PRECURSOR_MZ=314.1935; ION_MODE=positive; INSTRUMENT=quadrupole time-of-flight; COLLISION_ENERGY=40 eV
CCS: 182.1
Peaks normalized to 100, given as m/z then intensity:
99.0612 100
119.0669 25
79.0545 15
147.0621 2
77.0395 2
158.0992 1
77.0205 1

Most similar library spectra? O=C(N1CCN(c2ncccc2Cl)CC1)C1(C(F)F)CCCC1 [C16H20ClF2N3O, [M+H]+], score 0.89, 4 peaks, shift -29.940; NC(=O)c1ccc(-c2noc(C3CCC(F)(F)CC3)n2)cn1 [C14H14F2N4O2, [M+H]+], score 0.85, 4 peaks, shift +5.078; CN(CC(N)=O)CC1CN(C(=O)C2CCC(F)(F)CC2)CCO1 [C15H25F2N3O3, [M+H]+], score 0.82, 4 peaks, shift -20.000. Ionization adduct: [M+H-NH3]+. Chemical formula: C17H28F2N2O2. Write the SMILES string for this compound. NC(=O)CN(CCC1CCCCC1)C(=O)C1CCCC(F)(F)C1.
